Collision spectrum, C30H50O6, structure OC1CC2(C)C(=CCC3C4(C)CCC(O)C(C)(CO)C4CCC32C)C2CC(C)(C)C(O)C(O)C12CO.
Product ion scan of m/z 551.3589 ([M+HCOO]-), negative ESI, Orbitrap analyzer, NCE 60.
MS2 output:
{"ms2": {"44.9976": 100, "101.0601": [35, "C5H9O2-"], "385.2726": [12, "C25H37O3-"], "401.2703": [13, "C25H37O4-"], "427.3217": [11, "C28H43O3-"], "439.3207": [20, "C29H43O3-"], "455.3155": [63, "C29H43O4-"], "505.3529": [49, "C30H49O6-"]}}
